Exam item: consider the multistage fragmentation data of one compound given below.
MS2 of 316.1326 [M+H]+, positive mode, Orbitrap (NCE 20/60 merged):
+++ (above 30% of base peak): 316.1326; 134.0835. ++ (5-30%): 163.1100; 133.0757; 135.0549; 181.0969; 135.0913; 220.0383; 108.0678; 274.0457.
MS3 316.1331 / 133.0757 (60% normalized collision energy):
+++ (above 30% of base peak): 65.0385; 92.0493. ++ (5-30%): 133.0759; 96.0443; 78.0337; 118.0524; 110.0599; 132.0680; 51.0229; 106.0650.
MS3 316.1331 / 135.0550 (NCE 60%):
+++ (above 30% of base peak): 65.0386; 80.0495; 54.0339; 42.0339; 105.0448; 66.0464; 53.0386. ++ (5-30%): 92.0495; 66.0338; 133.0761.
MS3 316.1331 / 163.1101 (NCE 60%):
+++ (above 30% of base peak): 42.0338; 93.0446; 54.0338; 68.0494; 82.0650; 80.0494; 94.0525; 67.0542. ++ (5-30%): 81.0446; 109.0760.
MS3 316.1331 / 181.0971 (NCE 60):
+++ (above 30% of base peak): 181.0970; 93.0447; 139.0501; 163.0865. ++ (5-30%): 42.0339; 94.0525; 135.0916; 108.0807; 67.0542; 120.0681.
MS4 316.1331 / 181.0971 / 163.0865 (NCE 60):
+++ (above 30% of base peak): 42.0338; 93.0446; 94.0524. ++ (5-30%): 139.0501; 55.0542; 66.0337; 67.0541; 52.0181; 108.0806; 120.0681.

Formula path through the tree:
C13H22N3O4S+, minus C5H13NO4S gives C8H9N2+
C13H22N3O4S+, minus C6H15NO3S gives C7H7N2O+
C13H22N3O4S+, minus C4H9O4S gives C9H13N3+
C13H22N3O4S+, minus C4H9NO2S gives C9H13N2O2+, minus H2O gives C9H11N2O+
Q: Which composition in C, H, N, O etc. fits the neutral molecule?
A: C13H21N3O4S
Q: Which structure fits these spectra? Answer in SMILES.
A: O=C(O)c1nc(C2CCCN(S(=O)(=O)CCC)C2)[nH]c1C
Q: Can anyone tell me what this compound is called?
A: 4-methyl-2-[1-(propane-1-sulfonyl)piperidin-3-yl]-1H-imidazole-5-carboxylic acid
